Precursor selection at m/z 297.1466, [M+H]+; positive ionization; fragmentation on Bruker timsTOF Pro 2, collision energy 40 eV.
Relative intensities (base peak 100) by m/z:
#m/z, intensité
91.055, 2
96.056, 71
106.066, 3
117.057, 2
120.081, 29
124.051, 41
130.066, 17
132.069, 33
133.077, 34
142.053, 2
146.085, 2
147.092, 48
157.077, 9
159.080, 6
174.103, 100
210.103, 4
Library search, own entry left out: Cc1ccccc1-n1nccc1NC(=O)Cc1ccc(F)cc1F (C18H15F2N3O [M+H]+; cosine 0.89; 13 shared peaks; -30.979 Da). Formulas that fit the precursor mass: C17H19F3O (+1.8 ppm), C15H16N6O (+2.6 ppm), C10H16F4N6 (+7.0 ppm); 32 CHNOPSFCl formulas within 10 ppm. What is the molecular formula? C15H16N6O. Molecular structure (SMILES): c1cnn(-c2ccccc2C)c1NC(=O)CCc1nnc[nH]1.
